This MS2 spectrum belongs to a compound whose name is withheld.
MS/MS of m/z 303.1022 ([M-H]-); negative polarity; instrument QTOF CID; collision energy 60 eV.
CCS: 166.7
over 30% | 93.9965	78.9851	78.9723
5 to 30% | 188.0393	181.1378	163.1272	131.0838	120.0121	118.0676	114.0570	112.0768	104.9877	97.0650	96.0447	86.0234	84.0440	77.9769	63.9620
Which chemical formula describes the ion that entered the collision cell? C12H19N2O5S-. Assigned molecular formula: C12H20N2O5S. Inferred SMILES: CS(=O)(=O)N1CCCC(C(=O)N(CC(=O)O)C2CC2)C1. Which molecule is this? 2-[N-cyclopropyl-1-(1-methanesulfonylpiperidin-3-yl)formamido]acetic acid.
